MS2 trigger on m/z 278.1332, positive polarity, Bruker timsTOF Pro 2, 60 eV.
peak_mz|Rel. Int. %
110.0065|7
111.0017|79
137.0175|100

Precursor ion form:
[M+H]+
If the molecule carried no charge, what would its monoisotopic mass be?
277.1249
Formulas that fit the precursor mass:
C8H18F3N3O4 (+3.5 ppm), C14H19N3OS (+3.8 ppm), C16H17F2NO (-6.8 ppm), C8H19ClF3N5 (-7.9 ppm), C9H19F4N3S (+8.5 ppm); 20 CHNOPSFCl formulas within 10 ppm
Candidate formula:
C14H19N3OS
Which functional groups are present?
alcohol, tertiary amine, piperidine, imidazole, thiazole
Compound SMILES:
c1c(CN2CC3CCCC(C2)C3O)nc2sccn12
